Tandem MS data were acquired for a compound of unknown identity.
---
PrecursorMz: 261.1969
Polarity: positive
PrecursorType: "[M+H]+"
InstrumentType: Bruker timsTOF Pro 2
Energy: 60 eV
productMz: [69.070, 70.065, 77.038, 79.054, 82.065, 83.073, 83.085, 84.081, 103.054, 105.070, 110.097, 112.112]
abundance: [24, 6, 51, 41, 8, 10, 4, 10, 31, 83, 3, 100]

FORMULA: C16H24N2O
GROUPS: amide; tertiary amine; benzene ring; piperidine
SMILES: Cc1ccc(CNC(=O)CN2CCCC(C)C2)cc1
NAME: N-[(4-methylphenyl)methyl]-2-(3-methylpiperidin-1-yl)acetamide
